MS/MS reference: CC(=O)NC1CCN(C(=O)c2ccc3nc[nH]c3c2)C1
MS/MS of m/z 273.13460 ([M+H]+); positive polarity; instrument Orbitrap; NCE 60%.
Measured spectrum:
(145.05063 : 59)
(145.03964 : 100)
(135.05512 : 35)
(117.04452 : 24)
(97.00730 : 3)
(90.03358 : 8)
(70.06482 : 2)
